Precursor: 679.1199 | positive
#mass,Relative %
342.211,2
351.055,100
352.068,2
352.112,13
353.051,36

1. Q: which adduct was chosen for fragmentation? [2M+Na]+
2. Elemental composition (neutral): C14H17ClN2O3S
3. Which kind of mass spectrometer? Bruker timsTOF Pro 2
4. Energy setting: 20 eV
5. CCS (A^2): 250.0
